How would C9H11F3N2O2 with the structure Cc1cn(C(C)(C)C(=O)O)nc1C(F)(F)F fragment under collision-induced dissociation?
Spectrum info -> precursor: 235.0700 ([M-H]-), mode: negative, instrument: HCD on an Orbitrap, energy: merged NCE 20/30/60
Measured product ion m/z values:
productMz: 68.9953, ab: 100, label: CF3-;
productMz: 80.0502, ab: 5;
productMz: 81.0140, ab: 2;
productMz: 109.0202, ab: 7, label: C5H2FN2-;
productMz: 121.0768, ab: 35, label: C7H9N2-;
productMz: 129.0264, ab: 11, label: C5H3F2N2-;
productMz: 149.0328, ab: 38, label: C5H4F3N2-;
productMz: 171.0735, ab: 5, label: C8H9F2N2-;
productMz: 175.0484, ab: 5, label: C7H6F3N2-;
productMz: 191.0796, ab: 51, label: C8H10F3N2-;
productMz: 235.0693, ab: 54, label: C9H10F3N2O2-
